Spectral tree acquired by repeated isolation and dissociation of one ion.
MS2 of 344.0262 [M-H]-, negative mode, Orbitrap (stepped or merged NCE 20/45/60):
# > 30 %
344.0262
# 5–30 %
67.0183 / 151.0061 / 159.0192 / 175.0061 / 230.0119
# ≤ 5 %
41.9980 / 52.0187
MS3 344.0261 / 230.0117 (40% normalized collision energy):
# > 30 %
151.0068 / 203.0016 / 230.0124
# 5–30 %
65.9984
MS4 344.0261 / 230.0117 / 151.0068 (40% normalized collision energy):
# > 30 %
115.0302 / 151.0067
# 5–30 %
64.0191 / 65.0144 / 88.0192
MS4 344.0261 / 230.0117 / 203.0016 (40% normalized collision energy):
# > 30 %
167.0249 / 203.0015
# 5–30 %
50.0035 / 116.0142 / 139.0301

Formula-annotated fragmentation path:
C16H11ClN3O2S-, minus C5H6OS gives C11H5ClN3O-, minus CHN gives C10H4ClN2O-
Formula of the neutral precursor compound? C16H12ClN3O2S. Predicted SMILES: O=C(Nc1c2c(nn1-c1cccc(Cl)c1)CSC2)c1ccco1.
